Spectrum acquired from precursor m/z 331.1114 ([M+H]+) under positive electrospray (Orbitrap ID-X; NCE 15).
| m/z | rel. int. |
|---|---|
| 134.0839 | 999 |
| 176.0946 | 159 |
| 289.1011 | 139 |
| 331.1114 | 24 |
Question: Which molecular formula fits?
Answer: C17H18N2O3S
Question: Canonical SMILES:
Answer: CC(=O)N1CCN(S(=O)(=O)c2ccc(C)cc2)c2ccccc21
